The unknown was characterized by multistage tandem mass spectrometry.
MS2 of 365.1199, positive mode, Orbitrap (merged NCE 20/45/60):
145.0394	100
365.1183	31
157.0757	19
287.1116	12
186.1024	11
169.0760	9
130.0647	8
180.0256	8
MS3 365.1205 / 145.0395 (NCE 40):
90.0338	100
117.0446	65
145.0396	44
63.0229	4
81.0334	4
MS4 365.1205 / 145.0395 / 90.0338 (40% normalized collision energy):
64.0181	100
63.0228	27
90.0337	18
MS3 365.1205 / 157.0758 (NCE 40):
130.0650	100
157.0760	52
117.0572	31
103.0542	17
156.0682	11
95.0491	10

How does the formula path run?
C20H15F2N4O+, minus C10H6F2N2O gives C10H9N2+
Q: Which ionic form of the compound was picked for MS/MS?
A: [M+H]+
Q: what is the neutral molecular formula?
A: C20H14F2N4O
Q: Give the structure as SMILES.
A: O=C(c1cc2c(F)ccc(F)c2[nH]1)N1Cc2cnn(-c3ccccc3)c2C1
